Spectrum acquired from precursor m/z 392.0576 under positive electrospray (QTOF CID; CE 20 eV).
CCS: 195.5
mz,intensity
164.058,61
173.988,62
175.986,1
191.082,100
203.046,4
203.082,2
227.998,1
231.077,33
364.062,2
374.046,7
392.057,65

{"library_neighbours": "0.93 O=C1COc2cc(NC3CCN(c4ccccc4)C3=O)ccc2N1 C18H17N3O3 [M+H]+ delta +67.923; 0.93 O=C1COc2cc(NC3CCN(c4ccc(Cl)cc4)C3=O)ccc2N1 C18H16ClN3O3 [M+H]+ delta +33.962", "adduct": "[M+H]+", "formula": "C18H15Cl2N3O3", "neutral_losses": "H2O (water) to 374.046", "smiles": "O=C1COc2cc(NC3CCN(c4ccc(Cl)cc4Cl)C3=O)ccc2N1"}
